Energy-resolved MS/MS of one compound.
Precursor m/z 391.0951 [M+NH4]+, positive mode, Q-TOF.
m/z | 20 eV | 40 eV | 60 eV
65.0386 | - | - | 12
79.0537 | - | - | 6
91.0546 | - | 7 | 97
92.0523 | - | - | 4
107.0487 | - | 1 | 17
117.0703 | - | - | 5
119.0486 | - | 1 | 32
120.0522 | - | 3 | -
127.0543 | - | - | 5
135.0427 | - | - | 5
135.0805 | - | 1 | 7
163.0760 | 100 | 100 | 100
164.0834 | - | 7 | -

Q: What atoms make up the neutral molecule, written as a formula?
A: C16H14F3NO4S
Q: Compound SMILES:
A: CC(NS(=O)(=O)c1ccc(F)c(F)c1F)c1ccc2c(c1)OCCO2
Q: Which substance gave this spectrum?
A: N-[1-(2,3-dihydro-1,4-benzodioxin-6-yl)ethyl]-2,3,4-trifluorobenzene-1-sulfonamide
